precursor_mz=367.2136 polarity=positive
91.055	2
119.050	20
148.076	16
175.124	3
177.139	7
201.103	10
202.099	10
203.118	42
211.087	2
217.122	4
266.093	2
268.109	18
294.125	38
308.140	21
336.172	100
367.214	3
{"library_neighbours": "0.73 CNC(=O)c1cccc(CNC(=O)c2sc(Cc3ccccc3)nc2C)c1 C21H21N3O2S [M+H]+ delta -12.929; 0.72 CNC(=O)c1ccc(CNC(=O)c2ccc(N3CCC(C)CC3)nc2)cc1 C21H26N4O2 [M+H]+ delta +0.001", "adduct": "[M+H]+", "formula": "C21H26N4O2", "fragments": "336.172 C20H22N3O2+, 308.140 C18H18N3O2+, 294.125 C17H16N3O2+, 203.118 C12H15N2O+, 119.050 C8H7O+", "groups": "amide; benzene ring; pyridine; piperidine", "smiles": "CNC(=O)c1cccc(CNC(=O)c2ccc(N3CCC(C)CC3)nc2)c1", "instrument": "Bruker timsTOF Pro 2", "collision_energy": "40 eV", "ccs": "188.9"}
